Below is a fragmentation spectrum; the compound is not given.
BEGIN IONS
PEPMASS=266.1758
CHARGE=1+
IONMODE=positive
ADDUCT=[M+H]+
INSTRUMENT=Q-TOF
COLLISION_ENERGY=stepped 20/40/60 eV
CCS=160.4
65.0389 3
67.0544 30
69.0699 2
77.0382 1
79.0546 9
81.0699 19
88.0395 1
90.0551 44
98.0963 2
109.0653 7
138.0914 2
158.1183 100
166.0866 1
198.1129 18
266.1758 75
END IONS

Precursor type [M+H]+; M(neutral) = 266.1758 - 1.0073 = 265.1685 Da.
Got 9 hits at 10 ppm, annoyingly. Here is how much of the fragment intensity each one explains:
C15H23NO3 +2.8 ppm, 100%
C9H24N5O2P +6.6 ppm, 90%
C8H20FN7O2 +8.6 ppm, 91%
Given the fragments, C15H23NO3 is the most plausible formula (+2.8 ppm; RDBE 5).
Main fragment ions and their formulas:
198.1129 C10H16NO3+, loss of C5H8
158.1183 C8H16NO2+, loss of C7H8O
109.0653 C7H9O+, loss of C8H15NO2
90.0551 C3H8NO2+, loss of C12H16O
81.0699 C6H9+, loss of C9H15NO3
79.0546 C6H7+, loss of C9H17NO3
67.0544 C5H7+, loss of C10H17NO3
Substructure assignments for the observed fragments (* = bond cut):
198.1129 *CC(=O)N(CC(=O)OC)C1CCCC1
158.1183 *N(CC(=O)OC)C1CCCC1
109.0653 *C(=O)CC1C=CCC1
90.0551 *N(*)CC(=O)OC
Identification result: methyl 2-[2-(cyclopent-2-en-1-yl)-N-cyclopentylacetamido]acetate (C15H23NO3) with SMILES COC(=O)CN(C(=O)CC1C=CCC1)C1CCCC1.
